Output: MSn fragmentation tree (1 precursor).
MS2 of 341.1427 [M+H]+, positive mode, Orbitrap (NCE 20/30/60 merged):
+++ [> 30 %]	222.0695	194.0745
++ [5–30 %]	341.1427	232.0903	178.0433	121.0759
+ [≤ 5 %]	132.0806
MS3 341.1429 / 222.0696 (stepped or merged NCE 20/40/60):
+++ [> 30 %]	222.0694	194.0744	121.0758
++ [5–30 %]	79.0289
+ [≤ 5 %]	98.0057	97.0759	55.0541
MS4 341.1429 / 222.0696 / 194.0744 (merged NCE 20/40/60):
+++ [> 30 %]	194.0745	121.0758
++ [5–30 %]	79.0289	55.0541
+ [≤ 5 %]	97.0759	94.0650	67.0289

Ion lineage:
C18H21N4OS+, minus C8H9N gives C10H12N3OS+, minus CO gives C9H12N3S+
formula	C18H20N4OS
smiles	O=C(CSc1cc(N2CCCC2)ncn1)N1CCc2ccccc21
